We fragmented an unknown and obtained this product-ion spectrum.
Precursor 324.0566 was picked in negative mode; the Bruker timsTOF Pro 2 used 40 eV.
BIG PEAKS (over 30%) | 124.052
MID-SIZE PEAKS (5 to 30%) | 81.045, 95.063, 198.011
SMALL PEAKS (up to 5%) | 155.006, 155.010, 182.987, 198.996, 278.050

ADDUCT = [M-H]-
FORMULA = C14H13ClFN3O3
SMILES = Cn1nccc1C(=O)NC(CC(=O)O)c1ccc(Cl)c(F)c1
NAME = 3-(4-chloro-3-fluorophenyl)-3-[(1-methyl-1H-pyrazol-5-yl)formamido]propanoic acid
